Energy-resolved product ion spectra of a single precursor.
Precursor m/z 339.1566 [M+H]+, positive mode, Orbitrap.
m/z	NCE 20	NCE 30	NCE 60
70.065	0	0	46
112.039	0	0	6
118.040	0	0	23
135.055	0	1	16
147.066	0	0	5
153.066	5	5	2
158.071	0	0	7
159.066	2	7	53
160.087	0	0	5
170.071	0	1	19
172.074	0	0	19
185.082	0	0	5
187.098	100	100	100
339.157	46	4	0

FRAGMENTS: 187.098 C10H11N4+; 172.074 C9H8N4+; 170.071 C10H8N3+; 159.066 C8H7N4+; 135.055 C7H7N2O+; 118.040 C6H4N3+; 70.065 C4H8N+
FORMULA: C17H18N6O2
SMILES: CNC(=O)c1cc(OC2CCN(c3ncnc4[nH]ccc34)C2)ccn1
